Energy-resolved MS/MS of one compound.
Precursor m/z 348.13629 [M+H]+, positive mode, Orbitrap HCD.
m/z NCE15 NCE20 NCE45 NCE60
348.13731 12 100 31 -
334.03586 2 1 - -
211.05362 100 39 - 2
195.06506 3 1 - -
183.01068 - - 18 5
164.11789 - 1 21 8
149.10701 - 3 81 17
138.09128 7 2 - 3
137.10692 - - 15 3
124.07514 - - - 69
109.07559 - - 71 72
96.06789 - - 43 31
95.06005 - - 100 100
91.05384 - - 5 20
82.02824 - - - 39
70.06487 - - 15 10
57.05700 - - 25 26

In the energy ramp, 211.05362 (C9H11N2O2S+) starts as the base peak and 95.06005 (C5H7N2+) ends as it.
What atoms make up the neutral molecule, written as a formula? C17H21N3O3S
What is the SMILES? CC(=O)c1cccc(S(=O)(=O)N2CCCC(c3ccn(C)n3)C2)c1
